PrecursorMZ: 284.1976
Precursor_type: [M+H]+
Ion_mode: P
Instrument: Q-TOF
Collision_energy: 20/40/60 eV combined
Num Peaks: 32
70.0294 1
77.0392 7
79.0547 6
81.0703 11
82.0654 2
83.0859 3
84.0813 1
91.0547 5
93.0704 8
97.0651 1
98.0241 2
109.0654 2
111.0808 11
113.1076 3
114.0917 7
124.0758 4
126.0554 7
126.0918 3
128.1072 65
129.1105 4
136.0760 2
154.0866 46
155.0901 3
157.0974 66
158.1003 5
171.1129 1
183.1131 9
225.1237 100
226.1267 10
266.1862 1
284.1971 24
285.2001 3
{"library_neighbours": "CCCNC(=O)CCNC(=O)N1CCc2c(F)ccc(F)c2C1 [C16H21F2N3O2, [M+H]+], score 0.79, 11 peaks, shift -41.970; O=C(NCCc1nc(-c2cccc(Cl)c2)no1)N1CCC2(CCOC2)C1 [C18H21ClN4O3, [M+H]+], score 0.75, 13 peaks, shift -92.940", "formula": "C14H25N3O3", "fragments": "225.1237 C11H17N2O3+, 157.0974 C7H13N2O2+, 154.0866 C8H12NO2+, 128.1072 C7H14NO+, 111.0808 C7H11O+", "rdbe": "4", "name": "3-({2-oxa-7-azaspiro[4.4]nonane-7-carbonyl}amino)-N-propylpropanamide", "smiles": "CCCNC(=O)CCNC(=O)N1CCC2(CCOC2)C1"}
